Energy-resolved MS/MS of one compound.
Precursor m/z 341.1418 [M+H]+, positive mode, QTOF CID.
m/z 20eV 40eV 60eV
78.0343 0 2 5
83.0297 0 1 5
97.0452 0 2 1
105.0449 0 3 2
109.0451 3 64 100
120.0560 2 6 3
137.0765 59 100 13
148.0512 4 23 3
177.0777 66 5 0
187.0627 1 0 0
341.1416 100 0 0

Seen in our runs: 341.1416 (C18H18FN4O2+) tops the low-energy scan, 109.0451 (C7H6F+) tops the high-energy scan.
What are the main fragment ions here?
177.0777 C8H9N4O+, 137.0765 C9H10F+, 109.0451 C7H6F+
Which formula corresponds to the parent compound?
C18H17FN4O2
SMILES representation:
c1cccc(-c2noc(CNC(=O)C(C)(C)c3cccc(F)c3)n2)n1
